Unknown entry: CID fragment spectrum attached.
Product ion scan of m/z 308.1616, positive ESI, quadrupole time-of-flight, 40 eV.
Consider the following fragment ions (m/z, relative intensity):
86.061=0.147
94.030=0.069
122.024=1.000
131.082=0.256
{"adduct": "[M+H]+", "neutral_mass": "307.1532", "precursor_ion": "C15H22N3O4+", "fragments": "131.082 C5H11N2O2+; 122.024 C6H4NO2+; 94.030 C5H4NO+; 86.061 C4H8NO+", "formula": "C15H21N3O4", "rdbe": "7", "groups": "amide, pyridine, morpholine", "smiles": "CC(C)COc1ccc(C(=O)N2CCOC(C(N)=O)C2)cn1", "name": "4-[6-(2-methylpropoxy)pyridine-3-carbonyl]morpholine-2-carboxamide"}
